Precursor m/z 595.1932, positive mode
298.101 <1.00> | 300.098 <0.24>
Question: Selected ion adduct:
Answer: [2M+H]+
Question: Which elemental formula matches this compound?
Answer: C15H17ClFNO2
Question: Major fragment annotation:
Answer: 298.101 C15H18ClFNO2+
Question: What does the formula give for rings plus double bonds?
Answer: 7
Question: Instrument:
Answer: Bruker timsTOF Pro 2
Question: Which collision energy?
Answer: 20 eV
Question: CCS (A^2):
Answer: 241.2
